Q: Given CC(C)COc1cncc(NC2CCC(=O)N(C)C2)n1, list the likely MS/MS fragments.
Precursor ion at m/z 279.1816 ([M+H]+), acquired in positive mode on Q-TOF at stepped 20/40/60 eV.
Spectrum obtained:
peak(122.0710, 112);
peak(126.0666, 117);
peak(134.0716, 346);
peak(139.0870, 166);
peak(178.0980, 890);
peak(206.0928, 614);
peak(223.1195, 1000);
peak(279.1820, 418)
CCS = 170.3
